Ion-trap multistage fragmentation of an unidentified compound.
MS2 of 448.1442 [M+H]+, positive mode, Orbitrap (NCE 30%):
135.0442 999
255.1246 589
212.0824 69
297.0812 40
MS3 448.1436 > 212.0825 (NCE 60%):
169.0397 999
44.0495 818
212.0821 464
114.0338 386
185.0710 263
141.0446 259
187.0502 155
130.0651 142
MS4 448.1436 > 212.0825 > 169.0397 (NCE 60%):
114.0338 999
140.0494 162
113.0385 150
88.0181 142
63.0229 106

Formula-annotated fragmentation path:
C23H22N5O3S+ -(C11H12N2O2S)-> C12H10N3O+ -(C2H5N)-> C10H5N2O+
FORMULA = C23H21N5O3S
NAME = Amuvatinib
SMILES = S=C(NCc1ccc2c(c1)OCO2)N1CCN(c2ncnc3c2oc2ccccc23)CC1
